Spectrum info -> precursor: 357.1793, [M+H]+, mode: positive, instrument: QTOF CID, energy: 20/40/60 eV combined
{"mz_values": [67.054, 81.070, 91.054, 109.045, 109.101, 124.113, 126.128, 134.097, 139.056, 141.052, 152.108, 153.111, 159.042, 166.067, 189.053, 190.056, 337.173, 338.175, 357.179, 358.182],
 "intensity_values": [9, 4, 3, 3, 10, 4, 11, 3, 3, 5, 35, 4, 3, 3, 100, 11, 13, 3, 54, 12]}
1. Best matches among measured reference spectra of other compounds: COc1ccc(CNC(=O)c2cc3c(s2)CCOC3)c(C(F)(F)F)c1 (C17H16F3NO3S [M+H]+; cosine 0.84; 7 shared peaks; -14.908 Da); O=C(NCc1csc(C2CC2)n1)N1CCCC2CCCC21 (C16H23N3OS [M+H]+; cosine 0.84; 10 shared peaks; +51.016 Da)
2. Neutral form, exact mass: 356.1712
3. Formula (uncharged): C18H23F3N2O2
4. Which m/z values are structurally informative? 91.054 = benzyl/tropylium
5. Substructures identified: methoxy; urea; benzene ring; piperidine; trifluoromethyl
6. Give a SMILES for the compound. N1(C(=O)NCc2ccc(OC)cc2C(F)(F)F)CCCC2(CCC2)C1
